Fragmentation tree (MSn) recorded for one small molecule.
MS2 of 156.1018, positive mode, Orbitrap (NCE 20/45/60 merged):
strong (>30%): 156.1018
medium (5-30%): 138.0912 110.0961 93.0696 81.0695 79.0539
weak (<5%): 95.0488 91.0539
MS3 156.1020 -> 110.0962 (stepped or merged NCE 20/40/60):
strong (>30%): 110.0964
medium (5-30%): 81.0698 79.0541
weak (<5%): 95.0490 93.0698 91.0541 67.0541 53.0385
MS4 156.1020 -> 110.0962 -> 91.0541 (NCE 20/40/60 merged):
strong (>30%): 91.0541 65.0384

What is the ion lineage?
C8H14NO2+ -(CH2O2)-> C7H12N+ -(H5N)-> C7H7+
Question: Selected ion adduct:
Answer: [M+H]+
Question: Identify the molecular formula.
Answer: C8H13NO2
Question: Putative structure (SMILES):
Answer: O=C(O)C1C2CCC1CNC2
Question: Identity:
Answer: 3-AZABICYCLO[3.2.1]OCTANE-8-CARBOXYLIC ACID
